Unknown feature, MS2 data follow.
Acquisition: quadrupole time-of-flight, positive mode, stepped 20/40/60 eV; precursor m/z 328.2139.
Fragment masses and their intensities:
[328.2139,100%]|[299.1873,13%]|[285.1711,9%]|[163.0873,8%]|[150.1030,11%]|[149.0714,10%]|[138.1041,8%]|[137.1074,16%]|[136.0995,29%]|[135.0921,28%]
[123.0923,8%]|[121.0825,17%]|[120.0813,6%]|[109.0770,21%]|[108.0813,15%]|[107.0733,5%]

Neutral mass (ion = [M+H]+): 328.2139 - 1.0073 = 327.2066 Da.
Mass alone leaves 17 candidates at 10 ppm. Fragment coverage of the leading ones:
C15H26FN5O2 -1.3 ppm, 87%
C18H25N5O +2.2 ppm, 92%
C16H30N3O2P -2.9 ppm, 81%
Most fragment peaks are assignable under C18H25N5O, so it is kept (+2.2 ppm, RDBE 9).
The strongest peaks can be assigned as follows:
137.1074 C8H13N2+, loss of C10H13N3O
136.0995 C8H12N2+, loss of C10H14N3O
135.0921 C8H11N2+, loss of C10H15N3O
109.0770 C6H9N2+, loss of C12H17N3O
108.0813 C7H10N+, loss of C11H16N4O
Cleavage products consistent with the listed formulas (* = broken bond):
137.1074 *NCc1cc(C)nc(C)c1
136.0995 *NCc1cc(C)nc(C)c1
135.0921 *NCc1cc(C)nc(C)c1
109.0770 *C(*)c1cnn(C)c1C
Spectrum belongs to (3R,4S)-4-(1,5-dimethyl-1H-pyrazol-4-yl)-N-[(2,6-dimethylpyridin-4-yl)methyl]pyrrolidine-3-carboxamide (C18H25N5O); structure given as Cc1cc(CNC(=O)C2CNCC2c2cnn(C)c2C)cc(C)n1.
